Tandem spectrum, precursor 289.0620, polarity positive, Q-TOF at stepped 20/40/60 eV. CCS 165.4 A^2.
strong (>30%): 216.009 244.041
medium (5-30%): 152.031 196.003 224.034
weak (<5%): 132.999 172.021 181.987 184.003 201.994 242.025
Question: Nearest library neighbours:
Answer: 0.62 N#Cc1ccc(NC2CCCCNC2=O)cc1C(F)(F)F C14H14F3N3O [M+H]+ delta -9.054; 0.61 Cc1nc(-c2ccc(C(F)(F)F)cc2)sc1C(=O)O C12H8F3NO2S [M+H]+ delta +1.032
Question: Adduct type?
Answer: [M+H]+
Question: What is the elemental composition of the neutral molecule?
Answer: C12H11F3N2OS
Question: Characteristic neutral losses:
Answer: CH3NO (formamide (or NH3 + CO)) to 244.041
Question: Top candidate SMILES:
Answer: c1cc(C#N)c(C(F)(F)F)cc1SC(CC)C(N)=O
Question: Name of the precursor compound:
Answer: 2-{[4-cyano-3-(trifluoromethyl)phenyl]sulfanyl}butanamide
